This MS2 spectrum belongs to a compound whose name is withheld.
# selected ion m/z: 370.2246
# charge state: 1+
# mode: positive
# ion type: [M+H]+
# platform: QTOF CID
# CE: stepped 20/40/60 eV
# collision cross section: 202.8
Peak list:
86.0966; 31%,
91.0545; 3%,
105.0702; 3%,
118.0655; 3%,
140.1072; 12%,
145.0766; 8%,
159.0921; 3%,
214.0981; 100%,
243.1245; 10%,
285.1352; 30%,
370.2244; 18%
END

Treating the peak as [M+H]+ leaves a neutral of 370.2246 - 1.0073 = 369.2173 Da.
34 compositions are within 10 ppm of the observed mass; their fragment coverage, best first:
C20H27N5O2 +2.3 ppm, 100%
C11H29FN9O2P +2.0 ppm, 94%
C15H28ClN9 +4.6 ppm, 94%
Consensus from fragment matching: C20H27N5O2 (+2.3 ppm error, RDBE 10).
Fragment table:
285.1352 C15H17N4O2+, loss of piperidine (C5H11N)
243.1245 C13H15N4O+, loss of C7H13NO
214.0981 C12H12N3O+, loss of C8H16N2O
140.1072 C8H14NO+, loss of C12H14N4O
86.0966 C5H12N+, loss of C15H16N4O2
Matched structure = 2-(2,4-dimethylphenyl)-5-methyl-N-[3-oxo-3-(piperidin-1-yl)propyl]-2H-1,2,3-triazole-4-carboxamide, C20H27N5O2, Cc1ccc(-n2nc(C)c(C(=O)NCCC(=O)N3CCCCC3)n2)c(C)c1
